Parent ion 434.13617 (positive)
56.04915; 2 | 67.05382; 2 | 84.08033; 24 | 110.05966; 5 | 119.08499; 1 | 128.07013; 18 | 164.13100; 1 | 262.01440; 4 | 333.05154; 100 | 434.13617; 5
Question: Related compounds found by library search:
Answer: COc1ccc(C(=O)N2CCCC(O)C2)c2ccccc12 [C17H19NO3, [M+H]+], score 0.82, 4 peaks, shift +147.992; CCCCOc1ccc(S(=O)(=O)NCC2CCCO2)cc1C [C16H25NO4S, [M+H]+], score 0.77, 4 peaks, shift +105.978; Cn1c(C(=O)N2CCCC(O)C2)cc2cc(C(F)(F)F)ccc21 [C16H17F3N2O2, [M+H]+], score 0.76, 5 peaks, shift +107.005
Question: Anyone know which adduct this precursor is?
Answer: [M+H]+
Question: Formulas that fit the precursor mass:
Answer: C13H25F5NO7P (0.0 ppm), C18H22F3N3O4S (+1.3 ppm), C17H24ClF4NO5 (+2.3 ppm); 107 CHNOPSFCl formulas within 5 ppm
Question: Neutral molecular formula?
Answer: C18H22F3N3O4S
Question: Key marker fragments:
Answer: 84.08033 = tetrahydropyridinium (piperidine type)
Question: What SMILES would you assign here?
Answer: C1(O)CCN(C(=O)c2sc3c(c2C)c(=O)n(CC)c(=O)n3CCC(F)(F)F)CC1
Question: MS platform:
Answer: Orbitrap ID-X
Question: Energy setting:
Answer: NCE 30%
